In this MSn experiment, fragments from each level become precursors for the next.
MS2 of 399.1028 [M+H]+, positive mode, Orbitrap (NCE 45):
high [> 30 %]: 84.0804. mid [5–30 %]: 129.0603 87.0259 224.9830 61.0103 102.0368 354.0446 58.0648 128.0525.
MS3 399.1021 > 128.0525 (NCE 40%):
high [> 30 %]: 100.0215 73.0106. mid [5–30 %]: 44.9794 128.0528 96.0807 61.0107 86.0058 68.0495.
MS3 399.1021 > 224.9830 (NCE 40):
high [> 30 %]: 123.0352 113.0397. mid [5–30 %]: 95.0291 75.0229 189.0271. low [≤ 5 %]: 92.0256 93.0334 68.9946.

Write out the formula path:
C15H22F3N2O3S2+ -(C9H12F3NO3S)-> C6H10NS+
C15H22F3N2O3S2+ -(C8H18N2S)-> C7H4F3O3S+
formula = C15H21F3N2O3S2
smiles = O=S(=O)(c1ccc(OC(F)(F)F)cc1)N1CCCSCC1CN(C)C
